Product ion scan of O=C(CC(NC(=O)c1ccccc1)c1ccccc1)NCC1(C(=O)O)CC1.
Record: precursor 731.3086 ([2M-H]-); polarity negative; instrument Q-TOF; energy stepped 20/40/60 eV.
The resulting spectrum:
> 30 %	365.152 [C21H21N2O4-]
5–30 %	114.057 [C5H8NO2-] / 244.099 [C14H14NO3-]
≤ 5 %	120.046 [C7H6NO-]
Collision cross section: 268.6
